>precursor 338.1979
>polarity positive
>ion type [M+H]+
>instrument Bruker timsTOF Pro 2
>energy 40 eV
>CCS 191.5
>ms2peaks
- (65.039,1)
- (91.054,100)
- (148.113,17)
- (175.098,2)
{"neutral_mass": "337.1903", "candidate_formulas": "C19H23N5O (+1.1 ppm), C15H28FNO6 (+1.7 ppm), C18H27NO5 (+5.0 ppm); 24 CHNOPSFCl formulas within 10 ppm", "formula": "C19H23N5O", "precursor_ion": "C19H24N5O+", "fragments": "148.113 C10H14N+; 91.054 C7H7+", "groups": "amide; tertiary amine; benzene ring; pyridine; pyrazole", "name": "2-[benzyl(methyl)amino]-N-{1,3-dimethyl-1H-pyrazolo[3,4-b]pyridin-5-yl}propanamide", "smiles": "Cc1nn(C)c2ncc(NC(=O)C(C)N(C)Cc3ccccc3)cc12"}
